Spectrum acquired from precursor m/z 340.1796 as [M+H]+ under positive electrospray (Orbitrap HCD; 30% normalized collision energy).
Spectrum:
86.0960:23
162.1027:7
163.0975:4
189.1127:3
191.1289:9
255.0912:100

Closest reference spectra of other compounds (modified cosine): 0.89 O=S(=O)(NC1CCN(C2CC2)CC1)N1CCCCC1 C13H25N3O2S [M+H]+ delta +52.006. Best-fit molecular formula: C15H25N5O2S. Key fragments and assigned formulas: 255.0912 C10H15N4O2S+, 191.1289 C10H15N4+, 86.0960 C5H12N+. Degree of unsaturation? 6. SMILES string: Cc1nc(C2CN(S(=O)(=O)N3CCCCC3)CC2C2CC2)n[nH]1.
